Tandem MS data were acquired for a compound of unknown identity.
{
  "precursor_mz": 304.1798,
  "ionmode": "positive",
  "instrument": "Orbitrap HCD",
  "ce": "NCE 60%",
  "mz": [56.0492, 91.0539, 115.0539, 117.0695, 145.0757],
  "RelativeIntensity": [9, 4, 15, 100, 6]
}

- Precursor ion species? [M+H]+
- Any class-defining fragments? 91.0539 = benzyl/tropylium
- Provide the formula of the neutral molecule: C20H21N3
- Top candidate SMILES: Cc1nc2ccccc2n1C1CN(C2Cc3ccccc3C2)C1
